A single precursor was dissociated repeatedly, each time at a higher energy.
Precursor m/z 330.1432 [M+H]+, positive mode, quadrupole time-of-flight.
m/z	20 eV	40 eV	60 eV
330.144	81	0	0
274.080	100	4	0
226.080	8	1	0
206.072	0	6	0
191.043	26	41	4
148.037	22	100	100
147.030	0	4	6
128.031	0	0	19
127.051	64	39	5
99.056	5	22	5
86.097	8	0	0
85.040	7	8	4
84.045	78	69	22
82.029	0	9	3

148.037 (C6H5F3N+) becomes the base peak at high energy, while 274.080 (C11H11F3N3O2+) holds that role at low energy.
{"formula": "C15H18F3N3O2", "smiles": "CC(C)(C)N1CC(NC(=O)c2ccncc2C(F)(F)F)CC1=O"}
